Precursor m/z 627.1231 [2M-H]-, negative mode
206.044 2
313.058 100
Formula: C12H12F2N4O2S
Instrument: Bruker timsTOF Pro 2
Collision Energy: 20 eV
Ccs: 240.1
